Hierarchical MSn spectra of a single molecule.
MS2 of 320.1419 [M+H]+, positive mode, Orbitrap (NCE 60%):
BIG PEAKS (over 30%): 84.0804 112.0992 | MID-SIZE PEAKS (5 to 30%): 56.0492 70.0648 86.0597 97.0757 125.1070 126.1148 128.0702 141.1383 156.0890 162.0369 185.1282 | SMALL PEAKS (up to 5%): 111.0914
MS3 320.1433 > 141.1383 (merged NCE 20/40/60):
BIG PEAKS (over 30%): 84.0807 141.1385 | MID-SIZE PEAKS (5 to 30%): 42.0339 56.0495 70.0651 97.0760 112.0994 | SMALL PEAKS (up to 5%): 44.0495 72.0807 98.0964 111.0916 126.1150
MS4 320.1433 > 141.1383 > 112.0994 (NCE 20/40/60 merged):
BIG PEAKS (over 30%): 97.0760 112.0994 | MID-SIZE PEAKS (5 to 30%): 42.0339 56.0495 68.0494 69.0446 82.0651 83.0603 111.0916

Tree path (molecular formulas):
C16H22N3O2S+ -(C8H5NO2S)-> C8H17N2+ -(C2H5)-> C6H12N2+
FORMULA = C16H21N3O2S
SMILES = CC(c1nc2ccccc2s1)N1CCN(CCC(=O)O)CC1
